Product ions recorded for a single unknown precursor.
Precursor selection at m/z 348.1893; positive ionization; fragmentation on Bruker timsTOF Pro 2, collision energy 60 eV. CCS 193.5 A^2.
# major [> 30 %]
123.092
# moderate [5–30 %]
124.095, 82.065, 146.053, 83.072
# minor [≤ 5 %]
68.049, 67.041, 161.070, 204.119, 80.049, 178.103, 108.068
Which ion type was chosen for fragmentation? [M+H]+. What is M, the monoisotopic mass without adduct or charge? 347.1809. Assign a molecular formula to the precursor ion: C19H24F2N3O+. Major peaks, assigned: 123.092 C7H11N2+; 83.072 C5H9N+; 82.065 C5H8N+. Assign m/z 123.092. C7H11N2+. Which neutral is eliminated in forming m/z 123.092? C12H13F2NO. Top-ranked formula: C19H23F2N3O. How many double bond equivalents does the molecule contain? 9. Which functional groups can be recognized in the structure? amide, benzene ring, pyrrolidine, pyrazole, aryl fluoride. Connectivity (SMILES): Cc1cc(F)cc(C2(F)CCN(C(=O)C(C)c3c(C)n[nH]c3C)C2)c1. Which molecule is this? 2-(3,5-dimethyl-1H-pyrazol-4-yl)-1-[3-fluoro-3-(3-fluoro-5-methylphenyl)pyrrolidin-1-yl]propan-1-one.
